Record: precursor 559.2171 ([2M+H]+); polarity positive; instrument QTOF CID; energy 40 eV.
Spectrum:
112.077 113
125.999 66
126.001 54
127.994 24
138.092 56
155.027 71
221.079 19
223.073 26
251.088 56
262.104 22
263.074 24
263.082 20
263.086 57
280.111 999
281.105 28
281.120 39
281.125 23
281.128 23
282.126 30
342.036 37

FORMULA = C13H17N3O2S
FRAGMENTS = 280.111 C13H18N3O2S+; 155.027 C6H7N2OS+; 112.077 C6H10NO+
SMILES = Cc1cc(C(=O)N2CCC3NC(=O)CCC3C2)ns1
